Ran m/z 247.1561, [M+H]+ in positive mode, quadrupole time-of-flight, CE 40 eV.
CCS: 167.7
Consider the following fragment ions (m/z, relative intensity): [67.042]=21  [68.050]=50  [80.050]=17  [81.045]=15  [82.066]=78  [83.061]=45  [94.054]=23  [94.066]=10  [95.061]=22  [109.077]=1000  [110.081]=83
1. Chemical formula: C13H18N4O
2. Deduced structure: CCC1(c2noc(C(C)c3cnn(C)c3)n2)CC1
3. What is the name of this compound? 3-(1-ethylcyclopropyl)-5-[1-(1-methyl-1H-pyrazol-4-yl)ethyl]-1,2,4-oxadiazole
